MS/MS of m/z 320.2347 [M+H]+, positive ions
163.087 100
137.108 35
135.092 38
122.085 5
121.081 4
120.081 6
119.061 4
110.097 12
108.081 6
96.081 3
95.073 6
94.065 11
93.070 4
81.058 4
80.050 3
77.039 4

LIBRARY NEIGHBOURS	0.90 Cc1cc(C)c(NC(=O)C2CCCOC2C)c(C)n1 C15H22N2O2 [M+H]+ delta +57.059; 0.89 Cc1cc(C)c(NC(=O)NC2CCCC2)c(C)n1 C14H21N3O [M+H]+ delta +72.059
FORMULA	C18H29N3O2
FRAGMENTS	163.087 C9H11N2O+; 137.108 C8H13N2+; 135.092 C8H11N2+; 110.097 C7H12N+; 94.065 C6H8N+
SMILES	C(=O)(Nc1c(C)cc(C)nc1C)NC(C)(CO)C1CCCCC1
INSTRUMENT	Bruker timsTOF Pro 2
COLLISION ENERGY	60 eV
CCS	182.2
